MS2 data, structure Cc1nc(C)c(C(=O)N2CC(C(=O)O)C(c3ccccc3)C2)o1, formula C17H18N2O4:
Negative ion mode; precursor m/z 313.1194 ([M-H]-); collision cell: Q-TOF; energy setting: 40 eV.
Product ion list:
96.0459	15	C5H6NO-
115.0550	6	C9H7-
117.0707	100	C9H9-
Ion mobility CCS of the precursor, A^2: 182.8
